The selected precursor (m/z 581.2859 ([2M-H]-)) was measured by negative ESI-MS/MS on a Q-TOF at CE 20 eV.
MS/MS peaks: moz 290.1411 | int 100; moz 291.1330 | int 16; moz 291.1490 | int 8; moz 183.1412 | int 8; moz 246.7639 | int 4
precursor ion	C32H41N2O8-
fragments	290.1411 C16H20NO4-
formula	C16H21NO4
rdbe	7
groups	carboxylic acid, amide, benzene ring
smiles	CCN(CC(=O)O)C(=O)C1CCCOC1c1ccccc1
name	2-[N-ethyl-1-(2-phenyloxan-3-yl)formamido]acetic acid
